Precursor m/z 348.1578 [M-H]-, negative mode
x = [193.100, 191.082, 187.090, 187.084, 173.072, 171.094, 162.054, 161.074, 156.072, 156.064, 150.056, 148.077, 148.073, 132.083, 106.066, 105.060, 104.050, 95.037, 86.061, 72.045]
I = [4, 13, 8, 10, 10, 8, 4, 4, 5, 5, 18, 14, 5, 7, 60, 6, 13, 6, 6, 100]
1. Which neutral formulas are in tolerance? C16H29FNO2PS (+2.9 ppm), C17H23N3O5 (+3.7 ppm), C9H26Cl2FN9 (-6.2 ppm); 48 CHNOPSFCl formulas within 10 ppm
2. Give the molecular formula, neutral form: C17H23N3O5
3. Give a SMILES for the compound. CCc1ccnc(C(=O)N2CCOC(CN(CC(=O)O)C(C)=O)C2)c1
4. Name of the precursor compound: 2-(N-{[4-(4-ethylpyridine-2-carbonyl)morpholin-2-yl]methyl}acetamido)acetic acid
5. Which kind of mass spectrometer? Bruker timsTOF Pro 2
6. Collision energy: 60 eV
7. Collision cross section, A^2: 188.4
